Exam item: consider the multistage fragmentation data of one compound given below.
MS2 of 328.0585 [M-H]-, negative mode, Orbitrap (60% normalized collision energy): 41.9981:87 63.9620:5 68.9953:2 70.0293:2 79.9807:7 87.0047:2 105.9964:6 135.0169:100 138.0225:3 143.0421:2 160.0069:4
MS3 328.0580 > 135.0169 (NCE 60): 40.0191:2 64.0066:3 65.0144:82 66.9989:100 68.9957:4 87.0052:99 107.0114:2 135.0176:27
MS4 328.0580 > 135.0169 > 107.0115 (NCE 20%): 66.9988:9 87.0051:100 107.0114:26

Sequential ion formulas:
C10H13F3N3O4S- -(C6H11NO4S)-> C4H2F3N2- -(N2)-> C4H2F3-
Question: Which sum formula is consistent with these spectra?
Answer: C10H14F3N3O4S
Question: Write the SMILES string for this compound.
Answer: O=C(NS(=O)(=O)CCOC)C(C)n1ccc(C(F)(F)F)n1
